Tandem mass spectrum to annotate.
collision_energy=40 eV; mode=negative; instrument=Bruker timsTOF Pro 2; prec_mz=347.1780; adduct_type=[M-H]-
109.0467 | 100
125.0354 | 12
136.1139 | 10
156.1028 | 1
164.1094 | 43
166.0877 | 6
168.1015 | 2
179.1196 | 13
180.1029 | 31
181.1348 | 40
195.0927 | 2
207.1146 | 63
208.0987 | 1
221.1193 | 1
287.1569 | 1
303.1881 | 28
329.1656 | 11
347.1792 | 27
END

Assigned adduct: [M-H]-. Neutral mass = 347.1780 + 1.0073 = 348.1853 Da.
Taking C19H25FN2O3 from the 38 candidates at 10 ppm (+1.0 ppm error, RDBE 8).
Sub-formulas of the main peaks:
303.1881 C18H24FN2O-, loss of carbon dioxide (CO2)
181.1348 C10H17N2O-, loss of C9H7FO2
180.1029 C10H14NO2-, loss of C9H10FNO
125.0354 C5H5N2O2-, loss of C14H19FO
109.0467 C7H6F-, loss of C12H18N2O3
The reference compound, O=C(CN1C(C(=O)O)CC2CCCCC21)NCCc1ccc(F)cc1, has the formula C19H25FN2O3.
